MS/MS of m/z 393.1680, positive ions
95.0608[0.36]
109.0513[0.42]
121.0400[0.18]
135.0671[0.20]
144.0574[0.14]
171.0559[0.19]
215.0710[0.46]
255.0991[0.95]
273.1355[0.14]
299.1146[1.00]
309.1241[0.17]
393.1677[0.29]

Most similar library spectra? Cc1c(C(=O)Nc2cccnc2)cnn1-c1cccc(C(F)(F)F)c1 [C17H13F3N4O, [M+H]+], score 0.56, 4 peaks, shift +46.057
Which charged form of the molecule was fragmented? [M+H]+
Elemental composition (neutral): C20H20N6O3
Which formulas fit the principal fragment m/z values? 299.1146 C15H15N4O3+, 255.0991 C12H11N6O+, 215.0710 C13H11O3+
Total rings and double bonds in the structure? 14
Report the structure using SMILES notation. COc1ccc(C2C(C(=O)Nc3ccccn3)=C(C)Nc3ncnn32)cc1OC
MS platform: Bruker timsTOF Pro 2
Energy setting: stepped 20/40/60 eV
Collision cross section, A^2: 193.7
